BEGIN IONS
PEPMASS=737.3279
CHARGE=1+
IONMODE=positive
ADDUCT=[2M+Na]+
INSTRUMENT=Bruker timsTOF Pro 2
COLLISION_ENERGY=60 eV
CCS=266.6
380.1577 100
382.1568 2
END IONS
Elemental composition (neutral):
C19H23N3O4
Annotated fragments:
380.1577 C19H23N3NaO4+
